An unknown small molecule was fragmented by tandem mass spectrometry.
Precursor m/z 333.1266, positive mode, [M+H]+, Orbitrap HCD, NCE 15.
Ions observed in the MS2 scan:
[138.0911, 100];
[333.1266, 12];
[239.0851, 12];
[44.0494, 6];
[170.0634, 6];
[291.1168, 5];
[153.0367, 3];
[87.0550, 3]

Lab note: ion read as [M+H]+, so M = 333.1266 - 1.0073 = 332.1193 Da.
Mass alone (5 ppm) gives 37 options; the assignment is C17H20N2O3S, error -0.4 ppm, RDBE 9.
Here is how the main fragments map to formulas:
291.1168 C15H19N2O2S+, loss of C2H2O
239.0851 C11H15N2O2S+, loss of C6H6O
170.0634 C8H12NOS+, loss of C9H9NO2
138.0911 C8H12NO+, loss of C9H9NO2S
44.0494 C2H6N+, loss of C15H15NO3S
Final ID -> CC(=O)c1ccc(CCNC(=O)NCCOc2ccccc2)s1 | C17H20N2O3S
